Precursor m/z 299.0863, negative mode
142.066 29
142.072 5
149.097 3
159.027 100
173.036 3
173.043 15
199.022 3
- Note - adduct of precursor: [M-H]-
- Calculate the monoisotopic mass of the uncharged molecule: 300.0932
- What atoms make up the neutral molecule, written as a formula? C16H16N2O2S
- Anyone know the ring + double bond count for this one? 10
- Deduced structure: C=CCNC(=O)NC(=O)CSc1ccc2ccccc2c1
- Instrument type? Bruker timsTOF Pro 2
- Which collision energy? 40 eV
- Collision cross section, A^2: 175.5
